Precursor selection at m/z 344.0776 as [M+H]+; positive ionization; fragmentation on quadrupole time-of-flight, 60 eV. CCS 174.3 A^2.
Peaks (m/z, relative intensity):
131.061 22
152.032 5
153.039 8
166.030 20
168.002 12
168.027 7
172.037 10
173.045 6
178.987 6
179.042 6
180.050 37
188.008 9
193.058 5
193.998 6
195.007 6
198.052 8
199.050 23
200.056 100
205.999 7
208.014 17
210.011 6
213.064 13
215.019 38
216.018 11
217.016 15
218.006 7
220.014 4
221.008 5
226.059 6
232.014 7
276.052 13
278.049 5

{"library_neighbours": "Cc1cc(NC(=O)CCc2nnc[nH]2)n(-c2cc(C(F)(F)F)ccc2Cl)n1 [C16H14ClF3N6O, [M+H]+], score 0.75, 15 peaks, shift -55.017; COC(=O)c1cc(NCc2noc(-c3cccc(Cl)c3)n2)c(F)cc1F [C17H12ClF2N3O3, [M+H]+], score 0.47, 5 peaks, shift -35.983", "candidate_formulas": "C15H13ClF3N3O (+1.2 ppm), C13H9F4N5O2 (+3.2 ppm), C12H20Cl2FN3OS (+4.4 ppm), C10H19ClF4NO3P (-7.0 ppm), C8H18ClF3N3O4P (+8.1 ppm); 93 CHNOPSFCl formulas within 10 ppm", "formula": "C15H13ClF3N3O", "smiles": "Cc1cc(NC(=O)C2CC2)n(-c2cc(C(F)(F)F)ccc2Cl)n1"}
